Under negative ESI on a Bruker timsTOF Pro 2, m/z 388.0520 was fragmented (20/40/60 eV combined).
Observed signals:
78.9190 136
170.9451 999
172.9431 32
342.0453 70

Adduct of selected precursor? [M+HCOO]-
Which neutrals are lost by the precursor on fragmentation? CH2O2 (formic acid from the adduct) to 342.0453
Composition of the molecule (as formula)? C13H18BrN3O3
Predicted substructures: amide, urea, benzene ring, aryl bromide
Q: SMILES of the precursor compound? CNC(=O)NCC(=O)NCC(C)Oc1ccccc1Br
Name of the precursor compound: N-[2-(2-bromophenoxy)propyl]-2-[(methylcarbamoyl)amino]acetamide
